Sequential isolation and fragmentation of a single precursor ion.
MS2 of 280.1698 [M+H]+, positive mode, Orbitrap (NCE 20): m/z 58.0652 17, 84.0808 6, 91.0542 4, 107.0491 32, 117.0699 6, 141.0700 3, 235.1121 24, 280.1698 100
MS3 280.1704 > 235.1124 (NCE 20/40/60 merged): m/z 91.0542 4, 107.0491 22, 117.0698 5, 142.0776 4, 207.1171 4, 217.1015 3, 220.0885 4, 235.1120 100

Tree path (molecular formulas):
C19H22NO+ -(C2H7N)-> C17H15O+
Formula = C19H21NO
Class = Dibenzoxepines
Smiles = CN(C)CCC=C1c2ccccc2COc2ccccc21
Name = doxepin
